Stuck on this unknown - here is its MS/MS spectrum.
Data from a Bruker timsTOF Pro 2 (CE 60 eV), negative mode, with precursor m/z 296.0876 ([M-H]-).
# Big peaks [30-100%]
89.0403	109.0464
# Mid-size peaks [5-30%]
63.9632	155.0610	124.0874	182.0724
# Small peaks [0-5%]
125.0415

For [M-H]- the neutral molecule weighs 296.0876 + 1.0073 = 297.0949.
Only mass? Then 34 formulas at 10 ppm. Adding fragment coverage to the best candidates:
C11H10F3N7 -0.3 ppm, 91%
C13H16FN3O2S +0.5 ppm, 100%
C10H17F2N3O3S -3.3 ppm, 93%
C11H21FNO3PS -5.1 ppm, 100%
C12H21ClFNO2S -5.7 ppm, 93%
Result: C13H16FN3O2S (+0.5 ppm, RDBE 7). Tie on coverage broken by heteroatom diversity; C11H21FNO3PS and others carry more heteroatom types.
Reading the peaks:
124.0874 C6H10N3-, loss of C7H5FO2S
109.0464 C7H6F-, loss of C6H9N3O2S
63.9632 O2S-, loss of C13H15FN3
Candidate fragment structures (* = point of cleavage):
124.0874 *Nc1c(C)c(C)nn1C
109.0464 *c1cc(C)ccc1F
The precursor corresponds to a C13H16FN3O2S species with structure Cc1ccc(F)c(S(=O)(=O)Nc2c(C)c(C)nn2C)c1.
